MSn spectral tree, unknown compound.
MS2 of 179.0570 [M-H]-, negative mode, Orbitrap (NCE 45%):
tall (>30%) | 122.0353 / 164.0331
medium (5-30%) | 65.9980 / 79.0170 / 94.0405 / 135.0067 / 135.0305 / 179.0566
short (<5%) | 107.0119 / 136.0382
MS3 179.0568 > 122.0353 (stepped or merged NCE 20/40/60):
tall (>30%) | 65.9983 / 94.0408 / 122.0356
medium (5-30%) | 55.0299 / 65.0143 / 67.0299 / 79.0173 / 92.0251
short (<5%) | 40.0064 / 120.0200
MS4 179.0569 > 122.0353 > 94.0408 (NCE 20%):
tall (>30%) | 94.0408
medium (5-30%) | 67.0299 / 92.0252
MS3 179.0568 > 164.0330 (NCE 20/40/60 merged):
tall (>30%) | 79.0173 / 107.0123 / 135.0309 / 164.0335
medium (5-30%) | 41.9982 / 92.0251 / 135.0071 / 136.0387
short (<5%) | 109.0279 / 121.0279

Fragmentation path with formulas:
C7H7N4O2- -(C2H3NO)-> C5H4N3O- -(CO)-> C4H4N3-
C7H7N4O2- -(CH3)-> C6H4N4O2-
FORMULA	C7H8N4O2
CLASS	Purines and purine derivatives
SMILES	Cn1c(=O)c2[nH]cnc2n(C)c1=O
NAME	theophylline
